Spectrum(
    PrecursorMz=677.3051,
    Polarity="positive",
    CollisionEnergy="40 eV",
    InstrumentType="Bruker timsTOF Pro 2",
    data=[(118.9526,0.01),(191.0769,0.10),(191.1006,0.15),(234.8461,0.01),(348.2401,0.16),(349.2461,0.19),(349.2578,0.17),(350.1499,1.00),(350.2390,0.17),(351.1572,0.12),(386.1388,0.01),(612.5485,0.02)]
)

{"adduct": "[2M+Na]+", "formula": "C18H21N3O3"}
